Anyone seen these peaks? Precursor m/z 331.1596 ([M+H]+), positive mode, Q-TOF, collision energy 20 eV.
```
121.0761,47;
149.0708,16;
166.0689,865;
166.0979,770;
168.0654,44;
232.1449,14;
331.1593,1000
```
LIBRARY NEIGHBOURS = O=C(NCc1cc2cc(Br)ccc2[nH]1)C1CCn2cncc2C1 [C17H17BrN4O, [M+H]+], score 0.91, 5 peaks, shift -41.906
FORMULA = C17H22N4OS
FRAGMENTS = 166.0979 C8H12N3O+, 166.0689 C9H12NS+, 121.0761 C7H9N2+
SMILES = Cc1csc(C2(NC(=O)C3CCc4[nH]cnc4C3)CCCC2)n1
